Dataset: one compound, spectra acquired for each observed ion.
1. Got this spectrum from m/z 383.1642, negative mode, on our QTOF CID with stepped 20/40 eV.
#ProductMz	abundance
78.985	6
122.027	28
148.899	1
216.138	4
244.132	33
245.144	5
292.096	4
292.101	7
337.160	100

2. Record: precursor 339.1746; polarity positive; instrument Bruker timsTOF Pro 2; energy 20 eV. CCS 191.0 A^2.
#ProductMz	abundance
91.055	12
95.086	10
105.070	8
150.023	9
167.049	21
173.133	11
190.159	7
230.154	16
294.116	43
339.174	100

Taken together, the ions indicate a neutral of 338.1660 from 383.1642 as [M+HCOO]-; 338.1673 from 339.1746 as [M+H]+.
What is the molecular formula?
C17H26N2O3S
Write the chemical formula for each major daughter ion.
from the [M+H]+ precursor, 294.116 C15H20NO3S+, 230.154 C15H20NO+, 173.133 C13H17+, 95.086 C7H11+, 91.055 C7H7+
Structural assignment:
CN(C)S(=O)(=O)CC(=O)NCC1CCC(c2ccccc2)CC1
Proper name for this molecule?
2-(dimethylsulfamoyl)-N-[(4-phenylcyclohexyl)methyl]acetamide
